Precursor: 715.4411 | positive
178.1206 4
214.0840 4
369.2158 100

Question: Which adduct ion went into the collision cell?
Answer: [2M+Na]+
Question: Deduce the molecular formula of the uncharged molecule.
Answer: C20H30N2O3
Question: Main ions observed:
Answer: 369.2158 C20H30N2NaO3+; 214.0840 C11H13NNaO2+; 178.1206 C9H17NNaO+
Question: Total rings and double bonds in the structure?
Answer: 7
Question: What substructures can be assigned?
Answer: methoxy; urea; benzene ring; piperidine
Question: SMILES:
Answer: COc1cccc(CCCNC(=O)N2CCC(C3CCCO3)CC2)c1
Question: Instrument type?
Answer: Bruker timsTOF Pro 2
Question: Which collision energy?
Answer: 60 eV
Question: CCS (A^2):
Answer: 265.5
